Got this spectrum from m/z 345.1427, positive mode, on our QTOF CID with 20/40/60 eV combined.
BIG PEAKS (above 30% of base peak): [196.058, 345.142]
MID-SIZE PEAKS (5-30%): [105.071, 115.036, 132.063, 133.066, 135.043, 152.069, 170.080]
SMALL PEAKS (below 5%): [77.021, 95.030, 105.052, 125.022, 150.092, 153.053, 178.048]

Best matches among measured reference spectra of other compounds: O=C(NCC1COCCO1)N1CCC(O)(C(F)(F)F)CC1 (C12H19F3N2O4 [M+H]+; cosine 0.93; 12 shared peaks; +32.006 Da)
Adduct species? [M+H]+
Formulas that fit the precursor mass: C16H19F3N2O3 (+1.9 ppm), C13H21ClN6O3 (-2.7 ppm), C24H21Cl (+6.5 ppm), C11H20N8O3S (-7.2 ppm), C16H25ClN2O2S (+8.4 ppm); 71 CHNOPSFCl formulas within 10 ppm
What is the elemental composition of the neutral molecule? C16H19F3N2O3
Identify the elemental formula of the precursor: C16H20F3N2O3+
Q: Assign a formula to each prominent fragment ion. 196.058 C7H9F3NO2+; 170.080 C6H11F3NO+; 152.069 C6H9F3N+; 135.043 C6H6F3+; 115.036 C3H6F3O+
RDB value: 7
What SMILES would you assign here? O=C(NC1COc2ccccc2C1)N1CCC(O)(C(F)(F)F)CC1
